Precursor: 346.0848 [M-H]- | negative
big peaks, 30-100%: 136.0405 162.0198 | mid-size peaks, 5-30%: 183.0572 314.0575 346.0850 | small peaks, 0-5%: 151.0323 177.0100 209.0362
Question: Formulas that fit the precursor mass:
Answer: C16H14FN3O5 (+0.9 ppm), C11H24Cl2N3O3P (-3.3 ppm), C12H24ClFNO3PS (+9.7 ppm); 89 CHNOPSFCl formulas within 10 ppm
Question: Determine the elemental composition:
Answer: C16H14FN3O5
Question: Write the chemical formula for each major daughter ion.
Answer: 314.0575 C15H9FN3O4-; 209.0362 C9H6FN2O3-; 183.0572 C8H8FN2O2-; 162.0198 C8H4NO3-; 136.0405 C7H6NO2-
Question: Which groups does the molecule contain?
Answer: amide, methoxy, nitro, carbamate, benzene ring, aryl fluoride
Question: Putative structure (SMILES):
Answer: COC(=O)Nc1cc(NC(=O)Cc2ccc([N+](=O)[O-])cc2)ccc1F
Question: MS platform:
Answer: Bruker timsTOF Pro 2
Question: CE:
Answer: 20 eV
Question: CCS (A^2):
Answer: 185.2
